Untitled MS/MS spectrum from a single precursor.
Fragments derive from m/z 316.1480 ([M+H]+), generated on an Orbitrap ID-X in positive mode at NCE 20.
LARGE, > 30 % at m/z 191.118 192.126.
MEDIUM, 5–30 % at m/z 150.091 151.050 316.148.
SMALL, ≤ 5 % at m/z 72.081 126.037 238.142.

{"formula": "C17H21N3OS", "smiles": "COc1ccccc1N1CCN(N=C(C)c2cccs2)CC1"}
